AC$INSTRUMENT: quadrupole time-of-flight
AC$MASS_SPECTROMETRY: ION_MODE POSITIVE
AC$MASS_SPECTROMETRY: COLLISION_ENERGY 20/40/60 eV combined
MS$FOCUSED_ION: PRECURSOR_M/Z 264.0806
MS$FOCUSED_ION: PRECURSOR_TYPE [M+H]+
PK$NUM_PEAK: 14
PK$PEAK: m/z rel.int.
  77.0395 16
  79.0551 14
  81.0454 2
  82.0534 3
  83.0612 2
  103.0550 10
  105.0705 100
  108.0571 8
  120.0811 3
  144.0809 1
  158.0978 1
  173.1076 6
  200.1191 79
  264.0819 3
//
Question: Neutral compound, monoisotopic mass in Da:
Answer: 263.0728
Question: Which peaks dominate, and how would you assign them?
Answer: 105.0705 C8H9+, 103.0550 C8H7+, 79.0551 C6H7+, 77.0395 C6H5+
Question: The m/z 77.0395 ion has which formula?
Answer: C6H5+
Question: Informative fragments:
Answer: 77.0395 = phenyl
Question: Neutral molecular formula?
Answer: C12H13N3O2S
Question: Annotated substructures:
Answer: aniline nitrogen, sulfonamide, benzene ring
Question: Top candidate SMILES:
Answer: c1(CS(=O)(=O)Nc2cnccn2)cccc(C)c1
